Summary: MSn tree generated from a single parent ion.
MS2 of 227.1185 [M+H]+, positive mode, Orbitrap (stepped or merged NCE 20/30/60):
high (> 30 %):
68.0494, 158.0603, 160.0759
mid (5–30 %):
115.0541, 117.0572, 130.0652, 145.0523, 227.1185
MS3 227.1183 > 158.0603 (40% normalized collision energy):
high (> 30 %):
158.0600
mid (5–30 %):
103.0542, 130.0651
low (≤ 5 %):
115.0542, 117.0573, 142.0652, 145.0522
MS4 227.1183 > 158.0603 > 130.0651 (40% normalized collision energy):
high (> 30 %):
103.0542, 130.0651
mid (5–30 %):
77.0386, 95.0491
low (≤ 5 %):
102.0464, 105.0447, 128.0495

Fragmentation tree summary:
C14H15N2O+ -(C4H7N)-> C10H8NO+ -(CO)-> C9H8N+
{"formula": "C14H14N2O", "class": "Organoheterocyclic compounds > Quinolines and derivatives > 8-hydroxyquinolines", "smiles": "c1cc(O)c2ncccc2c1CN(C)CC#C"}
